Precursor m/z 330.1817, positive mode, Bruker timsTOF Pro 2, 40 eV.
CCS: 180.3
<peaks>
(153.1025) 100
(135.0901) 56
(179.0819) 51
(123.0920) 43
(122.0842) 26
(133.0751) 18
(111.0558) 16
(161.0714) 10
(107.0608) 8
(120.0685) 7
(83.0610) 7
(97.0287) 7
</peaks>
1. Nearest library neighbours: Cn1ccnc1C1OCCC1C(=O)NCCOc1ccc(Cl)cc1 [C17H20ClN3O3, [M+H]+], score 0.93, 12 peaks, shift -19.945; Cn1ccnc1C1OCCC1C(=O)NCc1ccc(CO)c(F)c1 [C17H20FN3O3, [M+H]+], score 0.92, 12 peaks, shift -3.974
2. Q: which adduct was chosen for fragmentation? [M+H]+
3. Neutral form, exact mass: 329.1739
4. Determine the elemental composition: C18H23N3O3
5. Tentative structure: n1ccn(C)c1C1OCCC1C(=O)NCCOc1ccc(C)cc1
